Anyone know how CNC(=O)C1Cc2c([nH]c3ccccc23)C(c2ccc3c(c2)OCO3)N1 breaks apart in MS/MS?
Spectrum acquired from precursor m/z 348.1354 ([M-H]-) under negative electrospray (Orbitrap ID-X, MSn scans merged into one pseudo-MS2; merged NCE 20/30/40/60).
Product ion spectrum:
strong (>30%): 116.0506 [C8H6N-] 263.0826 [C16H11N2O2-]
medium (5-30%): 72.0453 [C3H6NO-] 116.0142 [C7H2NO-] 141.0458 [C9H5N2-] 160.0514 201.1032 [C12H13N2O-] 232.0764 [C16H10NO-] 262.0874 [C17H12NO2-] 278.0932 348.1360 [C20H18N3O3-]
weak (<5%): 234.0925 [C16H12NO-]
